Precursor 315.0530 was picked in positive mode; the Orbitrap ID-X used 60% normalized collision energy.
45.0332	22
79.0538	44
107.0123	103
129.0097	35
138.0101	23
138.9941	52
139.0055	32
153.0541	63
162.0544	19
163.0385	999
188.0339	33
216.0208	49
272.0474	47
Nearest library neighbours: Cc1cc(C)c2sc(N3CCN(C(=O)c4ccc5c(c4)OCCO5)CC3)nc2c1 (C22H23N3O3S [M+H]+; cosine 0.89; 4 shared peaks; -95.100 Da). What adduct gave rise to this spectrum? [M+H]+. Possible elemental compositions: C16H11ClN2O3 (-0.3 ppm), C9H17Cl2N4O2P (-2.8 ppm), C12H12FN2O5P (-3.4 ppm), C11H11ClF4N2O2 (+3.8 ppm), C10H11F4N2O3P (+4.4 ppm); 37 CHNOPSFCl formulas within 5 ppm. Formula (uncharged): C16H11ClN2O3. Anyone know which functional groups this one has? benzene ring; aryl chloride. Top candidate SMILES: c1(-c2ccc3c(c2)OCCO3)nnc(-c2cccc(Cl)c2)o1.
